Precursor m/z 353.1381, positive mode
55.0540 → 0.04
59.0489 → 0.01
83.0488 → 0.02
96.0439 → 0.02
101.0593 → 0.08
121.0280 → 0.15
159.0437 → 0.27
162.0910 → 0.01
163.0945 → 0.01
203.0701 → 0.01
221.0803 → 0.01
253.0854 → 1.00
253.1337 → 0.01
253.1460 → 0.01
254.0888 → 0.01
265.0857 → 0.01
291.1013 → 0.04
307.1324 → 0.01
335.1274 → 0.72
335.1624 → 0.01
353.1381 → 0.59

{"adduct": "[M+H]+", "formula": "C21H20O5", "groups": "carboxylic acid, ketone, benzene ring, alkyne", "smiles": "C#CCOc1ccc(C(=O)c2ccc(OCCCCC(=O)O)cc2)cc1", "name": "5-(4-(4-(Prop-2-yn-1-yloxy)benzoyl)phenoxy)pentanoic acid", "instrument": "Orbitrap ID-X", "collision_energy": "NCE 20"}
